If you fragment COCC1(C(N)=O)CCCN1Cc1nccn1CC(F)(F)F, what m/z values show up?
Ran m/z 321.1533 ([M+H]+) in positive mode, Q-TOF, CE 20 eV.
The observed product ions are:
276.1324 999 C12H17F3N3O+
321.1534 930 C13H20F3N4O2+
171.1135 924 C8H15N2O2+
114.0921 361 C6H12NO+
163.0486 153 C6H6F3N2+
289.1282 39 C12H16F3N4O+
244.1066 29 C11H13F3N3+
139.0872 23
Collision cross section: 164.3
